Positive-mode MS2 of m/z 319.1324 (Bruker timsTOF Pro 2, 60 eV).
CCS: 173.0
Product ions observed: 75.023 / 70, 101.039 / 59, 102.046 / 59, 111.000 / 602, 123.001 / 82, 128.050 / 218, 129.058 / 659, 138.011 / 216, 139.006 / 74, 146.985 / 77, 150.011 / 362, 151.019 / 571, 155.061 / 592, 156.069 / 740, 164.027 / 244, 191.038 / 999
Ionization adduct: [M+H]+. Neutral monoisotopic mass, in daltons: 318.1247. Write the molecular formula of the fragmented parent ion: C16H20ClN4O+. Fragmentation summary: 191.038 C10H8ClN2+; 156.069 C10H8N2+; 128.050 C9H6N+; 111.000 C6H4Cl+; 75.023 C6H3+. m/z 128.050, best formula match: C9H6N+. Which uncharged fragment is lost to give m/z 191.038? C6H12N2O. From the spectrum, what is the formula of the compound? C16H19ClN4O. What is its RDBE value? 9. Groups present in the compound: lactam; tertiary amine; benzene ring; pyrazole; aryl chloride. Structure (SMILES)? CN1CCCN(Cc2ccn(-c3ccc(Cl)cc3)n2)CC1=O.
